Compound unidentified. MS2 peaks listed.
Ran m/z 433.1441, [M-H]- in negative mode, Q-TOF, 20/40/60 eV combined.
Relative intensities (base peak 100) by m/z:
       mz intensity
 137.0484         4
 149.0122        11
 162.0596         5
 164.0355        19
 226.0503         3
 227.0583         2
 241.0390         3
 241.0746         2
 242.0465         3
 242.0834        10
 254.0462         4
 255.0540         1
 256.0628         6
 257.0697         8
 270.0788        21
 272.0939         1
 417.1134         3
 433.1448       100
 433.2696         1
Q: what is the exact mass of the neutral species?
434.1512
Identify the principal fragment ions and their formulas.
270.0788 C15H12NO4-, 256.0628 C14H10NO4-, 242.0834 C14H12NO3-, 164.0355 C8H6NO3-, 149.0122 C7H3NO3-
Fragment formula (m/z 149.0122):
C7H3NO3-
Which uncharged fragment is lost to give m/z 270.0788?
C6H13NO2S
Give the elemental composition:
C21H26N2O6S
Functional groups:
amide; phenol; methoxy; sulfonamide; benzene ring; piperidine
Please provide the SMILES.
COc1cc(O)cc(NC(=O)c2ccc(OC)c(S(=O)(=O)N3CCCCC3C)c2)c1
